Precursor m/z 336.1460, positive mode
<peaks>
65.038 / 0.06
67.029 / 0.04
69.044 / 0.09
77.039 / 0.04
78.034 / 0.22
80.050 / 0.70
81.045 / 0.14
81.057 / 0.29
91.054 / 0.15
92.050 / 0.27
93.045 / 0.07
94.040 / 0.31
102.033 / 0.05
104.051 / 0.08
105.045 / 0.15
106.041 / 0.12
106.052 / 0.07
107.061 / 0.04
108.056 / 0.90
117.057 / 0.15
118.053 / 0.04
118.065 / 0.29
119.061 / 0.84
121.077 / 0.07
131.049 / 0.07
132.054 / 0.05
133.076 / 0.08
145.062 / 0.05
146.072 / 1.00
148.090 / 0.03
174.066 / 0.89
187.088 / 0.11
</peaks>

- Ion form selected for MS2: [M+H]+
- Candidate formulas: C18H17N5O2 (+1.5 ppm), C14H26Cl2F3N (-2.1 ppm), C18H25NOS2 (+2.9 ppm), C12H19F2N5O4 (-5.3 ppm); 48 CHNOPSFCl formulas within 10 ppm
- Candidate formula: C18H17N5O2
- Which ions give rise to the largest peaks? 174.066 C9H8N3O+, 146.072 C8H8N3+, 119.061 C7H7N2+
- Assigned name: 5,7-dimethyl-N-(2-oxo-1,2,3,4-tetrahydroquinolin-6-yl)pyrazolo[1,5-a]pyrimidine-6-carboxamide
- Assigned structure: Cc1nc2ccnn2c(C)c1C(=O)Nc1ccc2c(c1)CCC(=O)N2
- Instrument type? Bruker timsTOF Pro 2
- Collision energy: 60 eV
- CCS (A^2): 190.0
